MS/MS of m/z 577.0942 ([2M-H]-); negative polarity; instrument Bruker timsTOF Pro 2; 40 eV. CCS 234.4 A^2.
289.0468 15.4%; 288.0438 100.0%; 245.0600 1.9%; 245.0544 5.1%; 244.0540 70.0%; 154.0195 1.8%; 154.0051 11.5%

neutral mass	289.0506
formula	C15H12ClNO3
precursor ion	C30H23Cl2N2O6-
smiles	c1ccc(C(=O)O)cc1CNC(=O)c1cccc(Cl)c1
name	3-{[(3-chlorophenyl)formamido]methyl}benzoic acid
